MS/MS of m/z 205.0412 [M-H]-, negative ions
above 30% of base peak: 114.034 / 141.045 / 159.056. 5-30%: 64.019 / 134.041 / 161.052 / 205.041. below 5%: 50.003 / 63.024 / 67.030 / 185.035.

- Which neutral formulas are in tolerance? C7H11ClF4 (-0.3 ppm), C5H8ClFN6 (+0.9 ppm), C13H6N2O (+2.3 ppm), C10H7FN2O2 (-3.3 ppm)
- Chemical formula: C10H7FN2O2
- From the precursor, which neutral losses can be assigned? CO2 (carbon dioxide) to 161.052
- Unsaturation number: 8
- Moieties: carboxylic acid, benzene ring, pyrazole, aryl fluoride
- Give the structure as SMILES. O=C(O)c1ccc(-n2cccn2)c(F)c1
- Name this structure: 3-fluoro-4-(1H-pyrazol-1-yl)benzoic acid
- MS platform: Orbitrap ID-X
- CE: stepped or merged NCE 15/20/30/60
